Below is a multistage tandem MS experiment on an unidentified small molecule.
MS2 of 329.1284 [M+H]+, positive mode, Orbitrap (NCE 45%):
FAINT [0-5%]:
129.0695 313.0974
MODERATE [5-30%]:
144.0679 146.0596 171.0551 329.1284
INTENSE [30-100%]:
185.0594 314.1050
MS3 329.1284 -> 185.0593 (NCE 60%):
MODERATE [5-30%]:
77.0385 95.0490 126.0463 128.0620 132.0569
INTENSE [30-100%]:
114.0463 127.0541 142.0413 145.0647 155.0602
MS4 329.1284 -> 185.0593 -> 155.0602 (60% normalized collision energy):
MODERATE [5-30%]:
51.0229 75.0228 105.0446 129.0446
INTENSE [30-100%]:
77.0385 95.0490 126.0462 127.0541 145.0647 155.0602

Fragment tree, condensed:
C21H17N2O2+ -(C9H8N2)-> C12H9O2+
Candidate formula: C21H16N2O2
Which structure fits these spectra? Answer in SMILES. COc1cc2ccccc2cc1C(=O)Nc1cccc2ncccc12
